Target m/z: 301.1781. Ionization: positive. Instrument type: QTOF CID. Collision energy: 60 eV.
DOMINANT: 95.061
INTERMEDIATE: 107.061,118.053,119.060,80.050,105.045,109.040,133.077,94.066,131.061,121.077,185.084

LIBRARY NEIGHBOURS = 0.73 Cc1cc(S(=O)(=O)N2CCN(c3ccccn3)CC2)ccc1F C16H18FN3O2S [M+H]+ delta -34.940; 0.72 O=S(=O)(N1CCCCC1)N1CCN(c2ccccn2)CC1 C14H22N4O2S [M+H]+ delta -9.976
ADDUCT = [M+H]+
FORMULA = C15H20N6O
SMILES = Cn1cc(C2OCCC2Nc2cc(NC3CC3)ncn2)cn1
